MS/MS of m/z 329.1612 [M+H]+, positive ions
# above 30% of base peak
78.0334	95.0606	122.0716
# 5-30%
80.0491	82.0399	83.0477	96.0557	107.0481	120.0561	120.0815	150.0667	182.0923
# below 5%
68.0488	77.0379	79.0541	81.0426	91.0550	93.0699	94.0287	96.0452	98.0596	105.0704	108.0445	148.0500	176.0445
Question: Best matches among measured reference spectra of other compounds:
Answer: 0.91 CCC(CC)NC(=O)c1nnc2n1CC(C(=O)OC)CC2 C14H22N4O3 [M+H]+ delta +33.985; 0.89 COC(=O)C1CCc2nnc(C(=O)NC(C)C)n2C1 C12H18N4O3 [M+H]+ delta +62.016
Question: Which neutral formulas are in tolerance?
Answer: C17H20N4O3 (+1.2 ppm), C12H23F3N4OS (-1.7 ppm), C11H26Cl2N6O (-1.8 ppm), C15H30Cl2O3 (-10.0 ppm); 46 CHNOPSFCl formulas within 10 ppm
Question: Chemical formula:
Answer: C17H20N4O3
Question: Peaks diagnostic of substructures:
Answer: 77.0379 = phenyl
Question: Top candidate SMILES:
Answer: COC(=O)C1CCc2nnc(C(=O)Nc3ccc(C)c(C)c3)n2C1
Question: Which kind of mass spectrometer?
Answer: Bruker timsTOF Pro 2
Question: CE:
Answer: 60 eV
Question: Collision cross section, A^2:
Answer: 185.9
